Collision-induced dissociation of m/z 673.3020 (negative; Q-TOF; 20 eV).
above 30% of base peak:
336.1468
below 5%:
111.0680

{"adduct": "[2M-H]-", "formula": "C18H19N5O2", "smiles": "n1c[nH]nc1C(C)NC(=O)NCc1ccc(Oc2ccccc2)cc1"}
